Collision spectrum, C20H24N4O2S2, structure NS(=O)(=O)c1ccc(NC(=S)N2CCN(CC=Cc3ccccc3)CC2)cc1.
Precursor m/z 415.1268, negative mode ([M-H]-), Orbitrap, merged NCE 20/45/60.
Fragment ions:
415.1250 100
212.9792 12
197.9683 8
196.0180 6
186.9763 7
149.0176 5
123.0145 8
57.9753 27
